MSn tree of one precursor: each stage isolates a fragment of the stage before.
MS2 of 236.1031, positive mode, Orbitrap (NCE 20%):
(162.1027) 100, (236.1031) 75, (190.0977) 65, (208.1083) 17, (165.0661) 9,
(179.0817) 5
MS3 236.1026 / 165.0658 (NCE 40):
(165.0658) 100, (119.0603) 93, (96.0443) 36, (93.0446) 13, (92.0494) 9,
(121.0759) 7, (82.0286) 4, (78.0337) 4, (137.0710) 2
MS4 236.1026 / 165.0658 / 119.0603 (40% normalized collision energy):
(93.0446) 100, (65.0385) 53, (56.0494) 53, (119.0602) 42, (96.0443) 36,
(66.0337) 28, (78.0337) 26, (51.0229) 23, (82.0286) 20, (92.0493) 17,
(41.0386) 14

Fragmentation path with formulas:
C11H14N3O3+, minus C3H5NO gives C8H9N2O2+, minus CH2O2 gives C7H7N2+
Adduct: [M+H]+
Formula: C11H13N3O3
Smiles: CN1CCN(c2cccc(C(=O)O)n2)CC1=O
Name: 6-(4-methyl-3-oxopiperazin-1-yl)pyridine-2-carboxylic acid
